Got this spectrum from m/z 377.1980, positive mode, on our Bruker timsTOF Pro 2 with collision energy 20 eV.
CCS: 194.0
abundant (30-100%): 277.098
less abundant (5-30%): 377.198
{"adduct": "[M+H]+", "formula": "C22H24N4O2", "fragments": "277.098 C17H13N2O2+", "groups": "amide, methoxy, secondary amine, benzene ring, pyrrolidine, pyrazole", "name": "3-(2-methoxyphenyl)-N-methyl-1-phenyl-N-(pyrrolidin-3-yl)-1H-pyrazole-4-carboxamide", "smiles": "COc1ccccc1-c1nn(-c2ccccc2)cc1C(=O)N(C)C1CCNC1"}
